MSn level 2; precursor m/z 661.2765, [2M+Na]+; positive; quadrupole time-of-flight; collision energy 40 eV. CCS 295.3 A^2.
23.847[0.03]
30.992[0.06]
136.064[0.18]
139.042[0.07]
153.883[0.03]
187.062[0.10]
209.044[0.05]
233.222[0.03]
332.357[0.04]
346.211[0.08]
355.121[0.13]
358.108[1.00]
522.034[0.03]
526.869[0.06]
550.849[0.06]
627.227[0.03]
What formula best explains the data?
C18H17N5O
Which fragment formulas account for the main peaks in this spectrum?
209.044 C9H6N4NaO+; 187.062 C9H7N4O+
Library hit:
3-(2-phenylcyclopropyl)-1-[2-(1H-pyrazol-1-yl)pyridin-3-yl]urea
Structure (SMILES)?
O=C(Nc1cccnc1-n1cccn1)NC1CC1c1ccccc1
